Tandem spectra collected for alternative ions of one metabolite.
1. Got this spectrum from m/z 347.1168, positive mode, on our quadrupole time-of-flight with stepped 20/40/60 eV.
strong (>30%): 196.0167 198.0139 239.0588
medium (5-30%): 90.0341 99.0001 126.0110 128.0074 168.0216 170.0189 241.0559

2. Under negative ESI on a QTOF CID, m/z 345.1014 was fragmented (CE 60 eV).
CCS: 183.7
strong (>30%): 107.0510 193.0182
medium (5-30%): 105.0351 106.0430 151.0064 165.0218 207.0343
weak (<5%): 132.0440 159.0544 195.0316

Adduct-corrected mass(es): 346.1095 from 347.1168 as [M+H]+; 346.1087 from 345.1014 as [M-H]-.
formula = C18H19ClN2O3
fragments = from the [M+H]+ precursor, 239.0588 C11H12ClN2O2+, 196.0167 C9H7ClNO2+, 168.0216 C8H7ClNO+, 126.0110 C6H5ClN+, 90.0341 C6H4N+
smiles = CC(=O)Nc1ccc(Cl)c(C(=O)NCCOc2ccc(C)cc2)c1
